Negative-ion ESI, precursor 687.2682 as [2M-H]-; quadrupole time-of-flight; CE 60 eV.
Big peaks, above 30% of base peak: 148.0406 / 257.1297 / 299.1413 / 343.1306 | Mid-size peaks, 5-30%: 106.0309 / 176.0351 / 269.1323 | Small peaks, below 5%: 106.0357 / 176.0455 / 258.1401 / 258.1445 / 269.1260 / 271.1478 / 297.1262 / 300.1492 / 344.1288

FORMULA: C18H20N2O5
SMILES: O=C1COc2cc(C(=O)N3C(C(=O)O)CC4CCCCC43)ccc2N1
NAME: 1-(3-oxo-3,4-dihydro-2H-1,4-benzoxazine-7-carbonyl)-octahydro-1H-indole-2-carboxylic acid
